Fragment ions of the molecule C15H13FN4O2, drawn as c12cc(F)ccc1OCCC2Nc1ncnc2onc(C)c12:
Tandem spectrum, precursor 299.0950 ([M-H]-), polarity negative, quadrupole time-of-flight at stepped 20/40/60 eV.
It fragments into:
- 106.0405 (17) "C5H4N3-"
- 135.0312 (4) "C5H3N4O-"
- 136.0205 (46) "C7H3FNO-"
- 147.0313 (8) "C6H3N4O-"
- 148.0391 (29)
- 149.0468 (59) "C6H5N4O-"
- 243.0679 (9)
- 244.0537 (12)
- 271.0640 (100) "C13H8FN4O2-"
- 299.0949 (95) "C15H12FN4O2-"
